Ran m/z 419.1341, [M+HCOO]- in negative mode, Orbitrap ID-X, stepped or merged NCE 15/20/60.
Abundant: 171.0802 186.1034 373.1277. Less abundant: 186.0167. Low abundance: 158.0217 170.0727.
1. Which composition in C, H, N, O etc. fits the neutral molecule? C19H17F3N4O
2. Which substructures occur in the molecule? urea, benzene ring, pyrazole, aryl fluoride
3. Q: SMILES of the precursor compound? Cc1nn(C)c(NC(=O)NCc2cc(F)c(F)c(F)c2)c1-c1ccccc1
